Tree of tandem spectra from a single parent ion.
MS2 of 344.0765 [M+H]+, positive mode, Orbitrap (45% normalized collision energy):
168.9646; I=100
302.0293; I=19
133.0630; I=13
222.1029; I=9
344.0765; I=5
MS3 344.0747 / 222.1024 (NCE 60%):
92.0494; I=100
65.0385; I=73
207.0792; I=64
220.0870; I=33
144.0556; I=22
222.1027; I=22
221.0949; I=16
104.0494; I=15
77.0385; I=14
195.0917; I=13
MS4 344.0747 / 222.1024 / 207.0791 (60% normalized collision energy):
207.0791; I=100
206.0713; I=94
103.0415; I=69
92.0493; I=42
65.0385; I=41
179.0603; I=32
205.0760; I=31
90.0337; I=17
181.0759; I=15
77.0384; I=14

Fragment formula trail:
C17H19BrN3+, minus C3H7Br gives C14H12N3+, minus CH3 gives C13H9N3+
- Formula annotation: C17H18BrN3
- SMILES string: CC(C)n1c(NCc2ccc(Br)cc2)nc2ccccc21
- Substance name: N-[(4-BROMOPHENYL)METHYL]-1-(PROPAN-2-YL)-1H-1,3-BENZODIAZOL-2-AMINE
